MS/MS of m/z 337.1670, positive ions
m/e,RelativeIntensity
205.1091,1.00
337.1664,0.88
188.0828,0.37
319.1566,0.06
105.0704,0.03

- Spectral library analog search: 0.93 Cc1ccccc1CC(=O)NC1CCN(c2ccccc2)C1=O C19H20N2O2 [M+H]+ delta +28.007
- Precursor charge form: [M+H]+
- Formula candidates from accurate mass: C8H23ClF2N8O2 (-1.0 ppm), C19H20N4O2 (+3.3 ppm), C13H22F2N4O4 (-3.5 ppm), C14H21ClN8 (+5.8 ppm); 41 CHNOPSFCl formulas within 10 ppm
- Top-ranked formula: C19H20N4O2
- Losses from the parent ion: H2O (water) to 319.1566
- What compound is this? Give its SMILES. C(C(=O)NCc1n[nH]c(-c2ccc(OC)cc2)n1)c1ccccc1C
- Identified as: N-{[5-(4-methoxyphenyl)-1H-1,2,4-triazol-3-yl]methyl}-2-(2-methylphenyl)acetamide
- Which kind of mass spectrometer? Bruker timsTOF Pro 2
- Collision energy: 20 eV
- CCS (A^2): 186.8
